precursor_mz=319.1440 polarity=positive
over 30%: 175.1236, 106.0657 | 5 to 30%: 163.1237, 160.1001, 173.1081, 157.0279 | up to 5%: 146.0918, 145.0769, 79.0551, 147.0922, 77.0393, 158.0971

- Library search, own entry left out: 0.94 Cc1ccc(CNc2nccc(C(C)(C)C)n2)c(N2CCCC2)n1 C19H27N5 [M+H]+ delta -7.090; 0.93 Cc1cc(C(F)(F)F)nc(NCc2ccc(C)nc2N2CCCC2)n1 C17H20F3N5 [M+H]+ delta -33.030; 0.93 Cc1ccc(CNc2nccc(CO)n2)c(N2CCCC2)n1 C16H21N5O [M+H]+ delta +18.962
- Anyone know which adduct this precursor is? [M+H]+
- Which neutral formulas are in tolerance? C9H23FN4O5S (-1.9 ppm), C14H23ClF4O (-2.0 ppm), C15H19ClN6 (+2.4 ppm), C10H19FN8OS (-6.1 ppm); 46 CHNOPSFCl formulas within 10 ppm
- Formula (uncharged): C15H19ClN6
- MS2 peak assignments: 175.1236 C11H15N2+; 173.1081 C11H13N2+; 163.1237 C10H15N2+; 160.1001 C10H12N2+; 157.0279 C5H6ClN4+; 147.0922 C9H11N2+; 145.0769 C9H9N2+; 106.0657 C7H8N+
- Deduced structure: Cc1ccc(CNc2ncnc(N)c2Cl)c(N2CCCC2)n1
- Which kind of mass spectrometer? Bruker timsTOF Pro 2
- Which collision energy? 40 eV
